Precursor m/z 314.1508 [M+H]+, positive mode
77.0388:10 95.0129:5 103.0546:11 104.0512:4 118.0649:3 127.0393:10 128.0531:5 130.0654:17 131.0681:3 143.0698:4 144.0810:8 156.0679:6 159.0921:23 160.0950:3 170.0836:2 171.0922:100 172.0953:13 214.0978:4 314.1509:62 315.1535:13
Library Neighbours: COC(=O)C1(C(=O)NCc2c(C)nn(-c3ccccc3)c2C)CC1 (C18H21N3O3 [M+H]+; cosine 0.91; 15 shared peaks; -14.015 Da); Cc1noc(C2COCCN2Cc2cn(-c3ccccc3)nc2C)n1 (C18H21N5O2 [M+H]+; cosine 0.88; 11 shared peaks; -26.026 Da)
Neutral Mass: 313.1426
Candidate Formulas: C17H19N3O3 (+2.8 ppm), C13H23F3NO2P (+5.3 ppm), C12H20ClN7O (+5.5 ppm), C12H28ClN3S2 (+7.0 ppm), C12H17F2N7O (-8.8 ppm); 34 CHNOPSFCl formulas within 10 ppm
Formula: C17H19N3O3
Fragments: 171.0922 C11H11N2+, 159.0921 C10H11N2+, 77.0388 C6H5+
Smiles: COC(=O)C1(C(=O)NCc2cn(-c3ccccc3)nc2C)CC1
Instrument: Bruker timsTOF Pro 2
Collision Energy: stepped 20/40/60 eV
Ccs: 180.5
